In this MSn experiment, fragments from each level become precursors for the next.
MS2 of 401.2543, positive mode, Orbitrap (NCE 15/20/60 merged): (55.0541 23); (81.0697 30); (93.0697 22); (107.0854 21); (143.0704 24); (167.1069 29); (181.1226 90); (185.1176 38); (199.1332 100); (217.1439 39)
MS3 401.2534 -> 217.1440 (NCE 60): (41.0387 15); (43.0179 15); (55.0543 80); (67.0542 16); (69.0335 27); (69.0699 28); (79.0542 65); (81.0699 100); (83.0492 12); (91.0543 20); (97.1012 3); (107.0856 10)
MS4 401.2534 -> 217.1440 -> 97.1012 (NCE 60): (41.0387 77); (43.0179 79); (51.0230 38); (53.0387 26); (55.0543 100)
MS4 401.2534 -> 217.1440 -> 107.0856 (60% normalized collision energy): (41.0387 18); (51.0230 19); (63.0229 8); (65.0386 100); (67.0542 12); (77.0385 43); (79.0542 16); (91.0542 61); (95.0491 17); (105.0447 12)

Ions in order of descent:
C21H37O7+ -(C10H16O3)-> C11H21O4+ -(C4H8O4)-> C7H13+
C21H37O7+ -(C10H16O3)-> C11H21O4+ -(C3H10O4)-> C8H11+
Adduct: [M+H]+
Formula: C21H36O7
Smiles: CCC(O)CC1CCC(C(C)C(=O)OC(C)CC2CCC(C(C)C(=O)O)O2)O1
Name: Bonactin
Main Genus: Streptomyces
